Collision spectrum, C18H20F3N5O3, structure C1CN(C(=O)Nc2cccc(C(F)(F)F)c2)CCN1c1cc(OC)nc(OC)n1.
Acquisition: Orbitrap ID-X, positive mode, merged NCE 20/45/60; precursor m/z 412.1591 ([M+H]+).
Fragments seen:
70.0650 43
136.0868 25
139.0501 32
155.0687 24
156.0766 31
167.0690 79
168.0768 34
182.0925 316
208.1081 49
225.1347 999
251.1139 71
412.1586 747
